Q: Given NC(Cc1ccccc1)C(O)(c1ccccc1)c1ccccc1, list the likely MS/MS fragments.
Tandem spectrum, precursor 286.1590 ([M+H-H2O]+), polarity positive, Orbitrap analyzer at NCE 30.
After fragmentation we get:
- 195.1040 <999>
- 286.1592 <261>
- 91.0538 <219>
- 167.0853 <141>
- 106.0648 <46>
- 191.0853 <46>
- 194.0963 <28>
- 269.1323 <26>
